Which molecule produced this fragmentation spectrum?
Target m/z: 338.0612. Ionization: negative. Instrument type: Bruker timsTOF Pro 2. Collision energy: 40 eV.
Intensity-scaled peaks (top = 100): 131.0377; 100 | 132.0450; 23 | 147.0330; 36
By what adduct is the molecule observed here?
[M-H]-
Neutral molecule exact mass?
339.0678
Looking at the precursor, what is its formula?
C17H12N3O3S-
Note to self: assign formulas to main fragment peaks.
132.0450 C8H6NO-; 131.0377 C8H5NO-
Write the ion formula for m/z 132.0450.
C8H6NO-
Interpret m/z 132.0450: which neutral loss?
C9H6N2O2S
Composition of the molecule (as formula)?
C17H13N3O3S
In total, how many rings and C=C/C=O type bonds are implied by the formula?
13
What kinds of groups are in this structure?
lactam, aniline nitrogen, sulfonamide, benzene ring, pyridine
Tentative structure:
O=C1Cc2cc(S(=O)(=O)Nc3cccc4cccnc34)ccc2N1
